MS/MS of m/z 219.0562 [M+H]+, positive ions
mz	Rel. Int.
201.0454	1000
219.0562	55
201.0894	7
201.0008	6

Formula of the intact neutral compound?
C11H7FN2O2
What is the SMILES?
c1(C(=O)O)c(F)cccc1-c1ncccn1
Instrument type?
Orbitrap ID-X
Collision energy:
NCE 15
